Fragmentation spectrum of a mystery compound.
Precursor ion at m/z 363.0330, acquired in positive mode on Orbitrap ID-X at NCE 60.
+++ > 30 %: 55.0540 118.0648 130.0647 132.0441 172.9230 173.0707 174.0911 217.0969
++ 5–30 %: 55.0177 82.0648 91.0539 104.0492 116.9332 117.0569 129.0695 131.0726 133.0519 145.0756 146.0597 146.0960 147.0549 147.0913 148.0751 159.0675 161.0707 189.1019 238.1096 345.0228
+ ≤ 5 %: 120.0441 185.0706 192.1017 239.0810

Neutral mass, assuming [M+H]+: 363.0330 - 1.0073 = 362.0257 Da.
Elemental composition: C16H15BrN2O3, -2.4 ppm, RDBE 10.
Interpretation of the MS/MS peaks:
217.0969 C12H13N2O2+, loss of C4H3BrO
174.0911 C11H12NO+, loss of C5H4BrNO2
173.0707 C10H9N2O+, loss of C6H7BrO2
172.9230 C5H2BrO2+, loss of C11H14N2O
132.0441 C8H6NO+, loss of C8H10BrNO2
130.0647 C9H8N+, loss of C7H8BrNO3
118.0648 C8H8N+, loss of C8H8BrNO3
82.0648 C5H8N+, loss of C11H8BrNO3
55.0540 C4H7+, loss of C12H9BrN2O3
Fragment-to-structure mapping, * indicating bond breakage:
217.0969 *C(=O)Nc1cccc(N2CCCCC2=O)c1
174.0911 *c1cccc(N2CCCCC2=O)c1
172.9230 *C(=O)c1ccc(Br)o1
55.0540 *CCCC*
The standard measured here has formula C16H15BrN2O3 and structure O=C(Nc1cccc(N2CCCCC2=O)c1)c1ccc(Br)o1.
